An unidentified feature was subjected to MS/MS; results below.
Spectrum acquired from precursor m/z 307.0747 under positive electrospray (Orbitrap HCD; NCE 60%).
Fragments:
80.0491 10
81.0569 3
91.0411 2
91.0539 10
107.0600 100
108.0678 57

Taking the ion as [M+H]+, the neutral mass is 307.0747 - 1.0073 = 306.0674 Da.
The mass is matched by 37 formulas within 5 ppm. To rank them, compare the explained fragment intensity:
C14H14N2O4S 0.0 ppm, 100%
C17H11ClN4 +0.7 ppm, 100%
C15H10N6S -4.4 ppm, 100%
Candidates C14H14N2O4S and C17H11ClN4 share identical fragment coverage; final call C14H14N2O4S (0.0 ppm, RDBE 9).
Top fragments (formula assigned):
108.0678 C6H8N2+, loss of C8H7O4S
107.0600 C6H7N2+, loss of C8H8O4S
91.0539 C7H7+, loss of C7H8N2O4S
Fragment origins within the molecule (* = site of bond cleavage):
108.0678 *Nc1ccc(N)cc1
107.0600 *Nc1ccc(N)cc1
Our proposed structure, Nc1ccc(NS(=O)(=O)c2ccc3c(c2)OCCO3)cc1, matches the formula C14H14N2O4S.
